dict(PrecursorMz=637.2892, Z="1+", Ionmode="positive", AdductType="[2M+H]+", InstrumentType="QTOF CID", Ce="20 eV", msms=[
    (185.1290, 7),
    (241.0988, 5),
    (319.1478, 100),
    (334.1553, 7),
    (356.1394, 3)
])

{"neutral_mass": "318.1402", "formula": "C17H22N2O2S", "precursor_ion": "C34H45N4O4S2+", "fragments": "319.1478 C17H23N2O2S+, 185.1290 C9H17N2O2+", "rdbe": "8", "smiles": "CC(NC(=O)N1CCC(CO)CC1)c1csc2ccccc12"}
